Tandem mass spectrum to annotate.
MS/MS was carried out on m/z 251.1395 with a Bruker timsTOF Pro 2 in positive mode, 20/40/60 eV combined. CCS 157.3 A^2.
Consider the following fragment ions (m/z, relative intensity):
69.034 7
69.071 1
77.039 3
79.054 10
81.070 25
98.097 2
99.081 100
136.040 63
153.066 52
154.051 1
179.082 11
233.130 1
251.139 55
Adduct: [M+H]+
Neutral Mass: 250.1317
Precursor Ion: C13H19N2O3+
Formula: C13H18N2O3
Groups: amide
Smiles: CC(NC(=O)c1cc(C2CC2)on1)C1CCCO1
